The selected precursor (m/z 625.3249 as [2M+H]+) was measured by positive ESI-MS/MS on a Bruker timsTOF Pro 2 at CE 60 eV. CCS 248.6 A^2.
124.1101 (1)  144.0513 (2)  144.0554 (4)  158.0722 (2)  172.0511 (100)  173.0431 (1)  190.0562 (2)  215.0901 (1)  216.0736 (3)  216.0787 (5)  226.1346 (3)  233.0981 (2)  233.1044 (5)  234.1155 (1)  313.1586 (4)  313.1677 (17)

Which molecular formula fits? C17H20N4O2
Connectivity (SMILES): C1CCC2(C1)CN(C(=O)c1cccc(-c3ncn[nH]3)c1)CCO2
